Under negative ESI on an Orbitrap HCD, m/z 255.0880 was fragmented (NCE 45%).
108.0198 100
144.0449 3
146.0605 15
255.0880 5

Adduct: [M-H]-
Neutral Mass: 256.0960
Candidate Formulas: C8H13ClN8 (+0.4 ppm), C10H16ClF3N2 (-0.5 ppm), C13H20OS2 (-1.1 ppm), C13H12N4O2 (-2.9 ppm); 9 CHNOPSFCl formulas within 5 ppm
Formula: C13H12N4O2
Smiles: O=C1CCc2cc(C(=O)Nc3ccn[nH]3)ccc2N1
